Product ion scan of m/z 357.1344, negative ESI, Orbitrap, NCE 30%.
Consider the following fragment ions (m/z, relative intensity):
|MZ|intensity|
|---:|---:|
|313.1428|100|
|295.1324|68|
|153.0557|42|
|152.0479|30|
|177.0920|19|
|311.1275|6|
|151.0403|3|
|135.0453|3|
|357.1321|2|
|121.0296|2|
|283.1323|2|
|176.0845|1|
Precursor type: [M-H]-
Monoisotopic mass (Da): 358.1416
What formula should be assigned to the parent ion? C20H21O6-
Major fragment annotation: 311.1275 C19H19O4-; 177.0920 C11H13O2-; 153.0557 C8H9O3-; 152.0479 C8H8O3-; 151.0403 C8H7O3-; 135.0453 C8H7O2-
Fragment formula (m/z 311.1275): C19H19O4-
Losses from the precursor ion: CH2O2 (formic acid (or H2O + CO)) to 311.1275
Which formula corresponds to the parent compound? C20H22O6
IHD? 10
Classification: Diphenylethers
Natural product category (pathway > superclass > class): Polyketides / Diphenyl ethers (DPEs)
Groups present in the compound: carboxylic acid; phenol; alcohol; benzene ring; prenyl
Compound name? 2-Hydroxy-6-[2-hydroxy-6-(hydroxymethyl)-4-methyl-phenoxy]-3-(3-methylbut-2-enyl)benzoic acid
Translate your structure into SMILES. CC(C)=CCc1ccc(Oc2c(O)cc(C)cc2CO)c(C(=O)O)c1O
Known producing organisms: Trichoderma harzianum, Talaromyces pinophilus
